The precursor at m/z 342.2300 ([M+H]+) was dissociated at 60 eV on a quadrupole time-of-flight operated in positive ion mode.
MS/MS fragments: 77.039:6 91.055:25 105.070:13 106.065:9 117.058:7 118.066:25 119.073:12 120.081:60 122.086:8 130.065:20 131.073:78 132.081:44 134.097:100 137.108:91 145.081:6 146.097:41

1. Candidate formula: C19H27N5O
2. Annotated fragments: 137.108 C8H13N2+, 134.097 C9H12N+, 132.081 C9H10N+, 131.073 C9H9N+, 120.081 C8H10N+
3. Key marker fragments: 91.055 = benzyl/tropylium
4. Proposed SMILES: Cc1nn(C)c(C)c1CCNC(=O)N1CCN(C)c2ccccc2C1
